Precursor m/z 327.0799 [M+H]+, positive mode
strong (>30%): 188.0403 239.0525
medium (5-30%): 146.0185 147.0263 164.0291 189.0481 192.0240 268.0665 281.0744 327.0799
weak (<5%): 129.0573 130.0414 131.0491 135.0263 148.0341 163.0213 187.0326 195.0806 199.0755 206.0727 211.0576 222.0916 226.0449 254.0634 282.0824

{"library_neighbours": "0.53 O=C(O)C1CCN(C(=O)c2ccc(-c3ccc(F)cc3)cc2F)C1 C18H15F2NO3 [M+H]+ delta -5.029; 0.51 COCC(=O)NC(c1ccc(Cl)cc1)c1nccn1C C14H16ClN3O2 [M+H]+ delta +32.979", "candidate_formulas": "C17H14N2O3S (+0.3 ppm), C11H19ClF4O2S (-1.3 ppm), C25H10O (-1.7 ppm), C12H15ClN6OS (+3.0 ppm); 43 CHNOPSFCl formulas within 5 ppm", "formula": "C17H14N2O3S", "fragments": "281.0744 C16H13N2OS+, 268.0665 C15H12N2OS+, 189.0481 C10H9N2S+, 188.0403 C10H8N2S+", "smiles": "Nc1nc(-c2ccc(Oc3ccccc3)cc2)c(CC(=O)O)s1", "instrument": "Orbitrap ID-X", "collision_energy": "45% (normalized)"}
